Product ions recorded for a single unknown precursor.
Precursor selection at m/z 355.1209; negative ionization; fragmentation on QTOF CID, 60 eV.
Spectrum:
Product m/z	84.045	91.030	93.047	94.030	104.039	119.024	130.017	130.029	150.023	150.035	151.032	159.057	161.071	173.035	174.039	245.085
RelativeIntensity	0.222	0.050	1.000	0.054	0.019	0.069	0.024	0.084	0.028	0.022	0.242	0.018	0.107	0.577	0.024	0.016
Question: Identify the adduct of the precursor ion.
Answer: [M-H]-
Question: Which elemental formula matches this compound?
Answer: C18H17FN4O3
Question: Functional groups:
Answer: amide, benzene ring, pyridine, aryl fluoride
Question: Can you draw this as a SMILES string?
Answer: CC(=O)Nc1cc(NC(=O)c2ccnc(NC(=O)C3CC3)c2)ccc1F
